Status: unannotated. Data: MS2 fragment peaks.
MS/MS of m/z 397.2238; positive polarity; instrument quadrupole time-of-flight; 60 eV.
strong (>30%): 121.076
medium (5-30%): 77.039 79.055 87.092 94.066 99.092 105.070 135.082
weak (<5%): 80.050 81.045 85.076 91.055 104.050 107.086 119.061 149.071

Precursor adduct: [M+H]+. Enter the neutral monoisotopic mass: 396.2161. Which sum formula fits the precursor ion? C22H29N4O3+. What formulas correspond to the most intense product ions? 135.082 C9H11O+; 121.076 C7H9N2+; 105.070 C8H9+; 99.092 C5H11N2+; 94.066 C6H8N+; 87.092 C4H11N2+; 79.055 C6H7+; 77.039 C6H5+. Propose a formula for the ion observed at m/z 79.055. C6H7+. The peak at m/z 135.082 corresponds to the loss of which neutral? C13H18N4O2. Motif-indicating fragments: 77.039 = phenyl. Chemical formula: C22H28N4O3. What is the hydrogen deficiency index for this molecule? 11. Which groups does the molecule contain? amide; benzene ring; piperazine; pyrazole. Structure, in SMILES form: Cc1cc(C)cc(OCC(=O)N2CCN(C(=O)C3CCc4[nH]ncc4C3)CC2)c1.
